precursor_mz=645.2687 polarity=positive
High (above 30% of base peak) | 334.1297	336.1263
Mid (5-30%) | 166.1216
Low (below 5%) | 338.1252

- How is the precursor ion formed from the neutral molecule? [2M+Na]+
- Which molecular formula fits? C15H22ClN3O2
- Precursor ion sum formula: C30H44Cl2N6NaO4+
- Peak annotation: 166.1216 C10H16NO+
- What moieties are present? alcohol, urea, pyridine, aryl chloride
- Candidate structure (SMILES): CN(CC1CCCCC1O)C(=O)NCc1ccc(Cl)cn1
- MS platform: Bruker timsTOF Pro 2
- CE: 40 eV
- CCS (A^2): 248.3
